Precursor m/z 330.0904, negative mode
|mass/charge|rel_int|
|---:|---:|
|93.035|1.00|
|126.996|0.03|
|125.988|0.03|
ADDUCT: [M-H]-
FORMULA: C18H18ClNO3
FRAGMENTS: 93.035 C6H5O-
SMILES: O=C(c1cc(Cl)ccc1O)N1CCC(Oc2ccccc2)CC1
INSTRUMENT: Bruker timsTOF Pro 2
COLLISION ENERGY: 60 eV
CCS: 182.4
